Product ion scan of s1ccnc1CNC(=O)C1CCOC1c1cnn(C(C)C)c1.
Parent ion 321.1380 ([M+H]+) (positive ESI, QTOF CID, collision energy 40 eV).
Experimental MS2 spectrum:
strong (>30%): 97.029 [C5H5O2+] 98.006 [C4H4NS+]
medium (5-30%): 69.034 [C4H5O+] 81.045 [C4H5N2+] 109.076 [C6H9N2+] 115.033 [C4H7N2S+] 119.060 [C7H7N2+] 121.076 [C7H9N2+] 123.091 [C7H11N2+] 137.072 [C7H9N2O+] 139.087 [C7H11N2O+] 141.012 [C5H5N2OS+] 147.055 [C8H7N2O+] 154.123 165.066 [C8H9N2O2+] 181.134 [C10H17N2O+]
weak (<5%): 95.024 [C4H3N2O+] 95.061 [C5H7N2+] 100.002
Ion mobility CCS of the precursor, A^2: 169.3
